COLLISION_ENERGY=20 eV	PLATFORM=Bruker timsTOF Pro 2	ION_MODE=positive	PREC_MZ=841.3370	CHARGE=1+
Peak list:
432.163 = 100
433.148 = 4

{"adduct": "[2M+Na]+", "formula": "C19H22F3N5O2"}
